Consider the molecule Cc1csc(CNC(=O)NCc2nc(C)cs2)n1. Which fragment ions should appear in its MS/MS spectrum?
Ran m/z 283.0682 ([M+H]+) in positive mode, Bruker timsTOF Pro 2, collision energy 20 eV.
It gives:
large (over 30%): m/z 155.0281,129.0491,112.0222
medium (5 to 30%): m/z 157.0244,131.0448,283.0690
small (up to 5%): m/z 114.0177
